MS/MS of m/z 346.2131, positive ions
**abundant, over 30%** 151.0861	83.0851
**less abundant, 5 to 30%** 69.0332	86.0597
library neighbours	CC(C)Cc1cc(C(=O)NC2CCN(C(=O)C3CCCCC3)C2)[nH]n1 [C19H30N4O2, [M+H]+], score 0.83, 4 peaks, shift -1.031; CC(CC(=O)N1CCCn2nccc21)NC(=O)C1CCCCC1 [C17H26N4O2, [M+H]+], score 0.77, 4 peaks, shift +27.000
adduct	[M+H]+
formula	C19H27N3O3
groups	amide; pyridine
smiles	Cc1cnc2c(c1)N(C(=O)CC(C)NC(=O)C1CCCCC1)CCO2
instrument	Orbitrap ID-X
collision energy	NCE 60
